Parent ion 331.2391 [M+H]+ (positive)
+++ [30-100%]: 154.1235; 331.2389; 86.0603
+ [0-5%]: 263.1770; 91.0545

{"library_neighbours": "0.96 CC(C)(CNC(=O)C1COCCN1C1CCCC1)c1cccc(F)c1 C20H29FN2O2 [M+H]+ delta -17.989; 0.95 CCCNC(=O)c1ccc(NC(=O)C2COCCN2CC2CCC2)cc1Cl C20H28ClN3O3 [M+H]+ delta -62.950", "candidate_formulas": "C20H30N2O2 (+3.3 ppm), C10H28F2N8O2 (+4.5 ppm), C15H31ClN6 (+5.9 ppm), C15H28F2N6 (-7.7 ppm), C25H30 (-8.9 ppm); 13 CHNOPSFCl formulas within 10 ppm", "formula": "C20H30N2O2", "groups": "amide; tertiary amine; benzene ring; morpholine", "smiles": "CC(C)(CNC(=O)C1COCCN1C1CCCC1)c1ccccc1", "instrument": "Bruker timsTOF Pro 2", "collision_energy": "20/40/60 eV combined"}
